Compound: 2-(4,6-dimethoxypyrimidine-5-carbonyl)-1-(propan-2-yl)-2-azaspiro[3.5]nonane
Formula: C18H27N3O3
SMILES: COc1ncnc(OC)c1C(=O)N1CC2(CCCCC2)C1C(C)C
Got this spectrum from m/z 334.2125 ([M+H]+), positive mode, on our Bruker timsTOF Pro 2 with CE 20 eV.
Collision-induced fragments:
* 95.086 <2>
* 167.046 <100>
* 184.073 <18>
* 196.073 <19>
* 278.151 <2>
* 334.213 <94>
Ion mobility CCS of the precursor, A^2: 178.8
